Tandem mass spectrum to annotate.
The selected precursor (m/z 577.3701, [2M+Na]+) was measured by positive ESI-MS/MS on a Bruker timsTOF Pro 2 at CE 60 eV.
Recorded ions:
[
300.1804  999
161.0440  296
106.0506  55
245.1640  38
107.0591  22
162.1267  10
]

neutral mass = 277.1903
formula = C14H23N5O
rdbe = 6
smiles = N(C(=O)Nc1nnn(C)c1C)C1CC1C1CCCCC1
